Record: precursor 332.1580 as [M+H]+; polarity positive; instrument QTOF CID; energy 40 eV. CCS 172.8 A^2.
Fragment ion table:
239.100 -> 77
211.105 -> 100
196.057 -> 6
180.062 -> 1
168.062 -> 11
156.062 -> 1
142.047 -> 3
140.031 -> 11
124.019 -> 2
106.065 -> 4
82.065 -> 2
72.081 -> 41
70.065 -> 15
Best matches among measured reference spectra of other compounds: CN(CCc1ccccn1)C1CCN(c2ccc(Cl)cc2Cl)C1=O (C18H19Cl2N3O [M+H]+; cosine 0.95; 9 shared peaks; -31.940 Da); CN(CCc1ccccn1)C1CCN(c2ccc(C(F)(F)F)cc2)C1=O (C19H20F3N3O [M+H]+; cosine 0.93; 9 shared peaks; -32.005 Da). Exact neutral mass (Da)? 331.1496. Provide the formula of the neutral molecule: C18H19F2N3O. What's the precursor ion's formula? C18H20F2N3O+. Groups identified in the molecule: lactam, tertiary amine, benzene ring, pyridine, aryl fluoride. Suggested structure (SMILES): C(Cc1ccccn1)N(C)C1CCN(c2c(F)cccc2F)C1=O.
